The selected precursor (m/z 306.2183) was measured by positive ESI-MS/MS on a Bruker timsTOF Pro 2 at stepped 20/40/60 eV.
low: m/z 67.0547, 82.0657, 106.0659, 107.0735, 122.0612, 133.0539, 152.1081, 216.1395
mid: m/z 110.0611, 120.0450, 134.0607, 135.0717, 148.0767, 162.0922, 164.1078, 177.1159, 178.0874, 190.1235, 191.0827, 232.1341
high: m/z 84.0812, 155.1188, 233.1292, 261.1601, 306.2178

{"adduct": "[M+H]+", "formula": "C17H27N3O2", "groups": "aniline nitrogen; urea; benzene ring; piperidine", "smiles": "N(CC)C(=O)N1CCC(Nc2cccc(OCCC)c2)CC1"}
